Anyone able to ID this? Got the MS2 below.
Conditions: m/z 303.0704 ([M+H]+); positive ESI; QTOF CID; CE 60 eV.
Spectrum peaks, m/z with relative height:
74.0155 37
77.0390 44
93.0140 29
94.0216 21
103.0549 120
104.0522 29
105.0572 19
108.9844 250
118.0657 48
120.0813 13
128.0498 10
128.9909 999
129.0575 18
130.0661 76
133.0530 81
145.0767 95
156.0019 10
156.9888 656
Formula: C16H12ClFN2O
Smiles: Cc1cc2cc(NC(=O)c3cc(Cl)ccc3F)ccc2[nH]1
Name: 5-chloro-2-fluoro-N-(2-methyl-1H-indol-5-yl)benzamide
